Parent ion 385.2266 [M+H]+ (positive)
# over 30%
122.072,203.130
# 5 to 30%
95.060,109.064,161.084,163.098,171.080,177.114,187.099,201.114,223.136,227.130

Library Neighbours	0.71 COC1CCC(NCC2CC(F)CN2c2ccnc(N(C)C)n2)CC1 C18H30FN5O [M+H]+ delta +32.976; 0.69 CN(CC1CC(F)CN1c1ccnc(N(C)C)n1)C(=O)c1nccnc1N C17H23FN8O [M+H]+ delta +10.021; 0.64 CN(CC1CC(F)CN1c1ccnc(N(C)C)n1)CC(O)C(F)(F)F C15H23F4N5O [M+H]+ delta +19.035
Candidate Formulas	C19H25FN8 (+1.8 ppm), C18H35ClF2N2S (+4.1 ppm), C22H34ClFO2 (-9.9 ppm); 57 CHNOPSFCl formulas within 10 ppm
Formula	C19H25FN8
Precursor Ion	C19H26FN8+
Fragments	161.084 C8H9N4+, 122.072 C6H8N3+
Groups	nitrile; pyrrolidine; pyrimidine
Smiles	Cc1nnc(N(C)CC2CC(F)CN2c2ccnc(N(C)C)n2)c(C#N)c1C
Instrument	Bruker timsTOF Pro 2
Collision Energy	60 eV
Ccs	195.8
